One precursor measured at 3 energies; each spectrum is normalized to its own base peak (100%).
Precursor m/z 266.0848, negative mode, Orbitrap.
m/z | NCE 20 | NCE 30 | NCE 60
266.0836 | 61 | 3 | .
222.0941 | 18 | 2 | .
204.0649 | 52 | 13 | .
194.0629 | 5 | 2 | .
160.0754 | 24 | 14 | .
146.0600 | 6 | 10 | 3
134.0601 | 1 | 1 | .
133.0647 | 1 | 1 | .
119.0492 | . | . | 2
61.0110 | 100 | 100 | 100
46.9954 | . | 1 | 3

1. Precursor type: [M-H]-
2. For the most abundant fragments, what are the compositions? 222.0941 C12H16NOS-, 204.0649 C11H10NO3-, 160.0754 C10H10NO-, 146.0600 C9H8NO-, 61.0110 C2H5S-
3. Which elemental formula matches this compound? C13H17NO3S
4. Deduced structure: CCSCCC(NC(=O)c1ccccc1)C(=O)O
